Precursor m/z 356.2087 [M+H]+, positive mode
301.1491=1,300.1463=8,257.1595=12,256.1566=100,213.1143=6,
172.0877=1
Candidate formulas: C14H28F3N5S (-0.9 ppm), C19H25N5O2 (+1.7 ppm), C19H33NOS2 (+3.0 ppm), C12H30N5O5P (+8.4 ppm); 34 CHNOPSFCl formulas within 10 ppm. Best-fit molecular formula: C19H25N5O2. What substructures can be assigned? carbamate; pyridine; piperazine; pyrimidine. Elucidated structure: Cc1cc(N2CCN(C(=O)OC(C)(C)C)CC2)nc(-c2ccncc2)n1. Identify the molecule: tert-butyl 4-[6-methyl-2-(pyridin-4-yl)pyrimidin-4-yl]piperazine-1-carboxylate. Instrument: Bruker timsTOF Pro 2. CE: 40 eV. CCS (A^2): 199.0.
